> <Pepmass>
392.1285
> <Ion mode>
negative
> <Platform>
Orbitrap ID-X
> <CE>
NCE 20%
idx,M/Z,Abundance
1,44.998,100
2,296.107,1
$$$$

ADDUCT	[M+HCOO]-
CANDIDATE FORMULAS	C17H21N3O3S (-0.2 ppm), C17H18F5NO (-1.6 ppm), C25H17NO (-2.1 ppm), C10H21N9OS2 (-2.2 ppm); 38 CHNOPSFCl formulas within 5 ppm
FORMULA	C17H21N3O3S
PRECURSOR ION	C18H22N3O5S-
GROUPS	amide, sulfone, benzene ring, pyrazole
SMILES	CS(=O)(=O)C1CCCN(C(=O)c2cnn(-c3ccccc3)c2)CC1
